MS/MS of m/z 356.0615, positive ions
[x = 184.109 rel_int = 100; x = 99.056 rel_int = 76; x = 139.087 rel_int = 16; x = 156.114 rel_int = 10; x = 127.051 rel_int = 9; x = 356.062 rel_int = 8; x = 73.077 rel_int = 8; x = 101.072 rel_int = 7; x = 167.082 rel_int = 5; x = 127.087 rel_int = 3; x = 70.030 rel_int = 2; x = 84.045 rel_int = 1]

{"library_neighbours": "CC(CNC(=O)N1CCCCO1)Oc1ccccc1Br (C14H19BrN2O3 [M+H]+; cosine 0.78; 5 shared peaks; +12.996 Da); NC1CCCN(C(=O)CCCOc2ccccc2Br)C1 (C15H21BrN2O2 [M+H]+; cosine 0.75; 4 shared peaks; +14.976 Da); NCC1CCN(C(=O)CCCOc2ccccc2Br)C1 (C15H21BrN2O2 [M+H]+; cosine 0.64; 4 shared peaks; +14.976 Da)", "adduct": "[M+H]+", "neutral_mass": "355.0532", "formula": "C14H18BrN3O3", "rdbe": "7", "smiles": "CC(CNC(=O)N1CCNC(=O)C1)Oc1ccccc1Br", "instrument": "Bruker timsTOF Pro 2", "collision_energy": "stepped 20/40/60 eV", "ccs": "173.7"}
